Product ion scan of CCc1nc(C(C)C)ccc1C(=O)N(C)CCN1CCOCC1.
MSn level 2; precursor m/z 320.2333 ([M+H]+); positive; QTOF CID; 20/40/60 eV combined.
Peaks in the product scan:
strong (>30%): 233.165 [C14H21N2O+]
medium (5-30%): 132.081 [C9H10N+] 133.089 [C9H11N+] 148.112 [C10H14N+] 176.107 [C11H14NO+] 320.233 [C18H30N3O2+]
weak (<5%): 146.097 [C10H12N+] 147.104 [C10H13N+] 160.076 [C10H10NO+] 161.083 [C10H11NO+] 178.123 [C11H16NO+] 189.103 [C11H13N2O+] 217.134 [C13H17N2O+] 218.141 [C13H18N2O+]
Collision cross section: 182.7
